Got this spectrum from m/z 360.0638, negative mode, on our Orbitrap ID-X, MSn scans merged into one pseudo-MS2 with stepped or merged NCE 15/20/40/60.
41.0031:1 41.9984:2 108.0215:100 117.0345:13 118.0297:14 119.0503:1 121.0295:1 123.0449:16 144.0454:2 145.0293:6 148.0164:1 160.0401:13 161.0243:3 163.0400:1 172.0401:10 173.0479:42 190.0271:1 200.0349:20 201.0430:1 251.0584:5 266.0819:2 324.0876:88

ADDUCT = [M+Cl]-
CANDIDATE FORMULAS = C16H17F2NO2S (-1.3 ppm), C18H15NO5 (-1.9 ppm), C12H24NO3PS2 (+2.7 ppm), C9H14F3N7OS (+3.5 ppm), C13H18F3NO3S (-4.8 ppm); 32 CHNOPSFCl formulas within 5 ppm
FORMULA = C18H15NO5
FRAGMENTS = 324.0876 C18H14NO5-, 200.0349 C11H6NO3-, 173.0479 C10H7NO2-, 123.0449 C7H7O2-, 118.0297 C7H4NO-
SMILES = COc1ccc(OCC(=O)Nc2cc(=O)oc3ccccc23)cc1
NAME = 2-(4-methoxyphenoxy)-N-(2-oxo-2H-chromen-4-yl)acetamide
